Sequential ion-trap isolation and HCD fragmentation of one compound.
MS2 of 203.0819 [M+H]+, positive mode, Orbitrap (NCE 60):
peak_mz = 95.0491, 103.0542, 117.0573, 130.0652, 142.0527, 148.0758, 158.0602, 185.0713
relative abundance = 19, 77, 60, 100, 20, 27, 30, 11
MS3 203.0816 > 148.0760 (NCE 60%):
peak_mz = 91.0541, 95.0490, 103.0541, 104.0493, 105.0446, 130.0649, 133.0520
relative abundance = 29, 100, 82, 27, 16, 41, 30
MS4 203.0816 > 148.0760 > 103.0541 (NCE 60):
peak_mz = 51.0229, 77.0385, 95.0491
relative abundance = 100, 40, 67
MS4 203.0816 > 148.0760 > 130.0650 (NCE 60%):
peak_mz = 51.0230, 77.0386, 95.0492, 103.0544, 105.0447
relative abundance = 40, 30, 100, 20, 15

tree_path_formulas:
C11H11N2O2+ -(C2HNO)-> C9H10NO+ -(CH3NO)-> C8H7+
C11H11N2O2+ -(C2HNO)-> C9H10NO+ -(H2O)-> C9H8N+
- Molecular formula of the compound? C11H10N2O2
- SMILES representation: Cc1ccc(-n2ccnc2)c(C(=O)O)c1
